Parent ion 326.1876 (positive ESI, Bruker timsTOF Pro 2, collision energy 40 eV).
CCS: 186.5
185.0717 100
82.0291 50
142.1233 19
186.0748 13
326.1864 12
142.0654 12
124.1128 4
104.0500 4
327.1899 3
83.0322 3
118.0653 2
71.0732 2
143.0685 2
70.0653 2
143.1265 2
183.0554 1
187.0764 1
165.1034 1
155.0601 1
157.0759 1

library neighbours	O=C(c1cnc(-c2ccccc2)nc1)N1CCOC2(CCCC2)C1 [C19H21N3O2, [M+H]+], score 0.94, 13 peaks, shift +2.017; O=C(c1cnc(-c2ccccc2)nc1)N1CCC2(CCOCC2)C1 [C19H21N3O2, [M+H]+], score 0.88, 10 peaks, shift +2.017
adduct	[M+H]+
formula	C19H23N3O2
fragments	185.0717 C11H9N2O+; 142.1233 C8H16NO+; 124.1128 C8H14N+
smiles	CC1(C)CN(C(=O)c2cnc(-c3ccccc3)nc2)CC(C)(C)O1
